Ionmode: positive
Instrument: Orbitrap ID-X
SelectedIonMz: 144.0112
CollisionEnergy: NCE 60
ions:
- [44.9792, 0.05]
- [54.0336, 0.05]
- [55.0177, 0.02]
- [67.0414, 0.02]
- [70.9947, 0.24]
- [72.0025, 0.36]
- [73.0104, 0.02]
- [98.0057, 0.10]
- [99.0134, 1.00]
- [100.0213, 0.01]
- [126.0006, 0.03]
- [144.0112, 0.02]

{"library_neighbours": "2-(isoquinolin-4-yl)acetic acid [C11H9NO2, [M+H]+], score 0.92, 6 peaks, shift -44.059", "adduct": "[M+H]+", "candidate_formulas": "C5H5NO2S (-1.2 ppm)", "formula": "C5H5NO2S", "name": "2-(Thiazol-5-yl)acetic acid", "smiles": "O=C(O)Cc1cncs1"}
